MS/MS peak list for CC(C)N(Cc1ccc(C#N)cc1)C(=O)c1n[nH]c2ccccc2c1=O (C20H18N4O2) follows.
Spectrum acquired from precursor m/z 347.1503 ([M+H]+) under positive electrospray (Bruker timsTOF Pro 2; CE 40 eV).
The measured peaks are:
data = [(89.039, 0.071), (90.034, 0.062), (116.050, 0.554), (145.040, 1.000), (172.051, 0.254), (173.035, 0.552)]
CCS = 185.4
